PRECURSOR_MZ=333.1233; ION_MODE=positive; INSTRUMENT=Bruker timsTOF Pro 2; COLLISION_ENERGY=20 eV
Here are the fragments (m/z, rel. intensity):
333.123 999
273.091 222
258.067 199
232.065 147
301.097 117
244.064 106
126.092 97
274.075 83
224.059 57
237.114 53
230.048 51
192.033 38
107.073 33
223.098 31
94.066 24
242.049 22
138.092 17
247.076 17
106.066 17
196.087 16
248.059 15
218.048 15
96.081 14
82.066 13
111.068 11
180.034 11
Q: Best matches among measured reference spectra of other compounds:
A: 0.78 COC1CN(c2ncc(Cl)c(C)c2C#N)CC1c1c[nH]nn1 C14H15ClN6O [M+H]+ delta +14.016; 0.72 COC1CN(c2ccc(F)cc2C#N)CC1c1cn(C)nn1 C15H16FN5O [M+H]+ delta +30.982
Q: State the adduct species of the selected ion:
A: [M+H]+
Q: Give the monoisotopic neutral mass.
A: 332.1152
Q: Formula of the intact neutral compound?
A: C15H17ClN6O
Q: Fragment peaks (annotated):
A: 301.097 C14H14ClN6+; 232.065 C12H11ClN3+; 230.048 C12H9ClN3+; 224.059 C10H11ClN3O+; 192.033 C9H7ClN3+
Q: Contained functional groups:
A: methoxy; nitrile; pyridine; pyrrolidine; aryl chloride
Q: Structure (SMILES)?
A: COC1CN(c2nc(C)c(C#N)cc2Cl)CC1c1cn(C)nn1
